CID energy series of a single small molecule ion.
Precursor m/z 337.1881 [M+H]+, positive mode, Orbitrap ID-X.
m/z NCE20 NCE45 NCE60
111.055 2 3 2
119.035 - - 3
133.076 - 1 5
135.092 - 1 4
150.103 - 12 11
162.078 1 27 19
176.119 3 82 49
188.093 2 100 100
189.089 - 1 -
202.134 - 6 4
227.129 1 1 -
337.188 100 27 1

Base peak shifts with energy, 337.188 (C17H21N8+) first, then 188.093 (C9H10N5+) at the top of the ramp.
1. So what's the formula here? C17H20N8
2. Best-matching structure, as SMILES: C1CN(c2ncnc3nc[nH]c23)CCN1c1nc(C)nc2c1CCC2
